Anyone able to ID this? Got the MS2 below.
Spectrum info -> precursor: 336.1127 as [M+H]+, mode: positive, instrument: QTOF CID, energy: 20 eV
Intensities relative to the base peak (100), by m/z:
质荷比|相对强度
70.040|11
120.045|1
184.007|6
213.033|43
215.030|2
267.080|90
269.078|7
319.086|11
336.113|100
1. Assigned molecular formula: C14H17N5O3S
2. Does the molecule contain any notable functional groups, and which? amide; sulfonamide; benzene ring; piperidine
3. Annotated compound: 4-{[4-(1H-1,2,4-triazol-1-yl)piperidin-1-yl]sulfonyl}benzamide
4. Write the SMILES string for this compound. NC(=O)c1ccc(S(=O)(=O)N2CCC(n3cncn3)CC2)cc1
